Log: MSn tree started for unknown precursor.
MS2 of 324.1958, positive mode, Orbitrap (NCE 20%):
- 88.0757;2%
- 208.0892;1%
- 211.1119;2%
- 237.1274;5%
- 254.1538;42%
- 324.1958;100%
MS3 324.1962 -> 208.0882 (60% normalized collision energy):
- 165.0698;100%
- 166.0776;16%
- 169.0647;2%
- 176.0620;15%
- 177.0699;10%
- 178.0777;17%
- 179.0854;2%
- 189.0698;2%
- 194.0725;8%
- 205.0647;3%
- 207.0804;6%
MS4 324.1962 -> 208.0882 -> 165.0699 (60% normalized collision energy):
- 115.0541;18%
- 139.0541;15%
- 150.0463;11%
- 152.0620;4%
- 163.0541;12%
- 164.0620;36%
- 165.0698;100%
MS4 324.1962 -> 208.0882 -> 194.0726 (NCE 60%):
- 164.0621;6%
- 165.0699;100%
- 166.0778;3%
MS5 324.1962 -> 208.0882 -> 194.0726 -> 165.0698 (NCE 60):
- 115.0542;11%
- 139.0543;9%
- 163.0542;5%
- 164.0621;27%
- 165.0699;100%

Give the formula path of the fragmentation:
C21H26NO2+ -(C6H14NO)-> C15H12O+ -(C2H3O)-> C13H9+
C21H26NO2+ -(C6H14NO)-> C15H12O+ -(CH2)-> C14H10O+ -(CHO)-> C13H9+
1. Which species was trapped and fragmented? [M+H]+
2. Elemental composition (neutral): C21H25NO2
3. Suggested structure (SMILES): CCCC(=O)N1CCc2c(-c3ccc(OC)cc3)cccc2C1C
4. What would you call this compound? 1-[5-(4-METHOXYPHENYL)-1-METHYL-1,2,3,4-TETRAHYDROISOQUINOLIN-2-YL]BUTAN-1-ONE
